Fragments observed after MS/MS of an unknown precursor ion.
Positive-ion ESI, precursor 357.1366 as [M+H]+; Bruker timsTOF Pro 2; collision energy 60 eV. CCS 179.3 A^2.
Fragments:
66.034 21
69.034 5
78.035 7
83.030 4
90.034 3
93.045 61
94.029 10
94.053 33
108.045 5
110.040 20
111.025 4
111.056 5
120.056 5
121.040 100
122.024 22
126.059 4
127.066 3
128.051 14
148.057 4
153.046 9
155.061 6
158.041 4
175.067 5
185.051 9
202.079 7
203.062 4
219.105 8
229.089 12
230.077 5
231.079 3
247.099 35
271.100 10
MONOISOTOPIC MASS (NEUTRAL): 356.1285
Formula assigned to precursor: C18H18FN4O3+
What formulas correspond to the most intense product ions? 247.099 C12H12FN4O+; 121.040 C6H5N2O+; 93.045 C5H5N2+
m/z 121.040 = C6H5N2O+
Assign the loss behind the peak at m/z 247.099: C6H6O2
So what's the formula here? C18H17FN4O3
RDB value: 12
List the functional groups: amide, benzene ring, pyridine, aryl fluoride
Proposed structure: CC(=O)Nc1cc(NC(=O)c2ccnc(NC(=O)C3CC3)c2)ccc1F
Identity: 2-cyclopropaneamido-N-(3-acetamido-4-fluorophenyl)pyridine-4-carboxamide
